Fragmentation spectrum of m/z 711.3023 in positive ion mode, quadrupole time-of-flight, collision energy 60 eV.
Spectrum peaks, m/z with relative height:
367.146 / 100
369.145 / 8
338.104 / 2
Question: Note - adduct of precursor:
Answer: [2M+Na]+
Question: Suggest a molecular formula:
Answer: C19H24N2O2S
Question: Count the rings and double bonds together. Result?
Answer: 9
